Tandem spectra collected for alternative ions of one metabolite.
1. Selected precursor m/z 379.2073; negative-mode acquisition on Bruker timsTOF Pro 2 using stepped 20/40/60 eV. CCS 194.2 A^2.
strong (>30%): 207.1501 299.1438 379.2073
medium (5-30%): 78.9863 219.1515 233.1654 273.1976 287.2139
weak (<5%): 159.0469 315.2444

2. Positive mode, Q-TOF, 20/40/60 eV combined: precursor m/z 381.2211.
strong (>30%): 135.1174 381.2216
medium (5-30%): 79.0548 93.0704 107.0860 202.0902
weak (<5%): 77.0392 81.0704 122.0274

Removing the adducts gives 380.2146 from 379.2073 as [M-H]-, 380.2138 from 381.2211 as [M+H]+.
What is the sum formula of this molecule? C20H32N2O3S. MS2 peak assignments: from the [M+H]+ precursor, 202.0902 C9H16NO2S+; 135.1174 C10H15+; 107.0860 C8H11+; 93.0704 C7H9+; 79.0548 C6H7+. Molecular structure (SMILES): O=C(CN1CCS(=O)(=O)CC1C1CCC1)NC1C2CC3CC(C2)CC1C3.
